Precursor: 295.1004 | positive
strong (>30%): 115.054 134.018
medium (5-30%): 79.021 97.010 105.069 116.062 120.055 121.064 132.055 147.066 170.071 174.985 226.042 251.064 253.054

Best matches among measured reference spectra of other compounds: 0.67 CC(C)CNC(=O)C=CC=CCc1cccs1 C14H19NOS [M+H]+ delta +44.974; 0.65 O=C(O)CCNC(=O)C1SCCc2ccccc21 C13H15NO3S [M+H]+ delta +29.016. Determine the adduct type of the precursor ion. [M+H-H2O]+. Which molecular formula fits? C16H16N4OS. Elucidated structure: OC(CNc1ncnc2ncccc12)(c1cccs1)C1CC1. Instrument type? Orbitrap ID-X. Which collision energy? NCE 60.
